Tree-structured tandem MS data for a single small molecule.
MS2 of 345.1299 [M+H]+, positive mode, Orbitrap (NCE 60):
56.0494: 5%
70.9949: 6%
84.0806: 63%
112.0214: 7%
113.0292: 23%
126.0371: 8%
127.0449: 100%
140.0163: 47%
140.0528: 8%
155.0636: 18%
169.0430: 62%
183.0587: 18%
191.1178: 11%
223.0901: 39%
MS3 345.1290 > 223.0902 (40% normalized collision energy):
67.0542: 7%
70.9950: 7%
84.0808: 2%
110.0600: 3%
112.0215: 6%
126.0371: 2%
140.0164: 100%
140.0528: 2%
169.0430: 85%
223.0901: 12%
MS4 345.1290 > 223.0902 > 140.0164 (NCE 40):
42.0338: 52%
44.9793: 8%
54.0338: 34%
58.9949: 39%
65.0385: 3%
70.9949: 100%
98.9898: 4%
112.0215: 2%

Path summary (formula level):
C15H25N2O3S2+ -(C4H10O2S)-> C11H15N2OS+ -(C5H9N)-> C6H6NOS+
1. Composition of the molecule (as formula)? C15H24N2O3S2
2. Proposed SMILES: Cc1nc(C)c(C(=O)N2CCC(S(=O)(=O)CC(C)C)CC2)s1
